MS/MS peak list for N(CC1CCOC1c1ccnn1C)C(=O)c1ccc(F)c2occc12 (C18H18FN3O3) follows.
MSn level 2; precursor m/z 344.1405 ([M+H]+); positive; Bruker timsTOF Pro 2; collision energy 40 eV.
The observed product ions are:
165.1032 19, 163.0197 100
153.1030 62, 147.0921 4
135.0924 13, 135.0248 8
134.0842 3, 132.0689 3
123.0923 11, 122.0843 6
121.0766 2, 108.0813 2
106.0659 3, 95.0610 5
94.0659 3, 83.0502 4
Ion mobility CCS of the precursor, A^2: 177.6
